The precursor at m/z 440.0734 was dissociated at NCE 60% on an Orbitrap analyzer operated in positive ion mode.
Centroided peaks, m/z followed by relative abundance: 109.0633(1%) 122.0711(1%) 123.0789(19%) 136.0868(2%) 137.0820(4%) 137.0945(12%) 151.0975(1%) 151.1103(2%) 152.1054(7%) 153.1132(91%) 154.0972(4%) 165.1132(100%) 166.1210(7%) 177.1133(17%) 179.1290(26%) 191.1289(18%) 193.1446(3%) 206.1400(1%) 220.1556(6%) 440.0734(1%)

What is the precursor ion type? [M+H]+. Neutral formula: C17H22BrN5O2S. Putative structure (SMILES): Cc1cc(N(C)C)nc(N2CCN(S(=O)(=O)c3ccc(Br)cc3)CC2)n1.
